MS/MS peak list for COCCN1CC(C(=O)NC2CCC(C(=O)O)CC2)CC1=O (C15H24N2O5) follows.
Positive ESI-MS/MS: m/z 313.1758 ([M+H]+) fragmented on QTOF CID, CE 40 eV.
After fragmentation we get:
79.0542	2	C6H7+
81.0700	22	C6H9+
82.0654	13	C5H8N+
88.0758	23	C4H10NO+
98.0603	3	C5H8NO+
100.0391	4	C4H6NO2+
110.0603	100	C6H8NO+
112.0394	8	C5H6NO2+
126.0553	10	C6H8NO2+
126.0916	30	C7H12NO+
137.0716	6	C7H9N2O+
138.0552	12	C7H8NO2+
138.0912	4	C8H12NO+
155.0818	22	C7H11N2O2+
156.1020	3	C8H14NO2+
281.1492	51	C14H21N2O4+
Collision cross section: 179.1
